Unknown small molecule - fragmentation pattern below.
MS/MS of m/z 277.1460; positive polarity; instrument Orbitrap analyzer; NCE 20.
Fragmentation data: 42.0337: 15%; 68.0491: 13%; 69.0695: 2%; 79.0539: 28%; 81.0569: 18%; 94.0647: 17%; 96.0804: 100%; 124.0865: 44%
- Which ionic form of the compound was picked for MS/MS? [M+H]+
- Empirical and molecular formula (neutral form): C14H17FN4O
- In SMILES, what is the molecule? c1cc(C)c(C(=O)NC(C)(C)c2cn(C)nn2)cc1F
